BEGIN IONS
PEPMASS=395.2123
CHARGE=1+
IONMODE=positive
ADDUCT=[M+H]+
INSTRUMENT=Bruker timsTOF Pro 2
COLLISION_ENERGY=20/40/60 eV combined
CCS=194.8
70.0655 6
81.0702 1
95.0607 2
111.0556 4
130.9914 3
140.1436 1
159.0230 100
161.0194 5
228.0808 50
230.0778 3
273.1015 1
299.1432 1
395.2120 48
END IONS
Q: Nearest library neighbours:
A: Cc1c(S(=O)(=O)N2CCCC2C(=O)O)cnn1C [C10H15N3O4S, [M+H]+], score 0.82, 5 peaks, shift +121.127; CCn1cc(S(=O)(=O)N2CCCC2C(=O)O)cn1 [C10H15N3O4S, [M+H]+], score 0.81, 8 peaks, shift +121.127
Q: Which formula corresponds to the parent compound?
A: C19H30N4O3S
Q: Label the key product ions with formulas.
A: 130.9914 C3H3N2O2S+; 111.0556 C5H7N2O+; 70.0655 C4H8N+
Q: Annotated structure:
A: CCn1cc(S(=O)(=O)N2CCCC2C(=O)N2CCCC2C2CCCC2)cn1
